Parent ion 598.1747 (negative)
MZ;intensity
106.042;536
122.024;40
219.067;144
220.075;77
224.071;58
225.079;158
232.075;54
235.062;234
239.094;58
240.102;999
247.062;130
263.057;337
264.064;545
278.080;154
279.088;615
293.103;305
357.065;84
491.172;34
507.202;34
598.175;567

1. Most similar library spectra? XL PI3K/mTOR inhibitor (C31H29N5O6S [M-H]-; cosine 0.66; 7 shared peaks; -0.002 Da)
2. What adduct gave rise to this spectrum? [M-H]-
3. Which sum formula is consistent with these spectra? C31H29N5O6S
4. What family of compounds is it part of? Benzene and substituted derivatives / Anilides
5. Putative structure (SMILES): COc1cc(Nc2nc3ccccc3nc2NS(=O)(=O)c2ccc(NC(=O)c3ccc(C)c(OC)c3)cc2)cc(OC)c1
6. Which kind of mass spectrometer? Orbitrap ID-X, MSn scans merged into one pseudo-MS2
7. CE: NCE 20/40/45/60 merged
